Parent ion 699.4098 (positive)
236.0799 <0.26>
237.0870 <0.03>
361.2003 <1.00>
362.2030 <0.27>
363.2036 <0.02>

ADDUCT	[2M+Na]+
FORMULA	C20H26N4O
FRAGMENTS	361.2003 C20H26N4NaO+; 236.0799 C12H11N3NaO+
SMILES	O=C(NCc1nccn1Cc1ccccc1)N(C1CCCC1)C1CC1
NAME	3-[(1-benzyl-1H-imidazol-2-yl)methyl]-1-cyclopentyl-1-cyclopropylurea
INSTRUMENT	Bruker timsTOF Pro 2
COLLISION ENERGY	20/40/60 eV combined
CCS	263.1
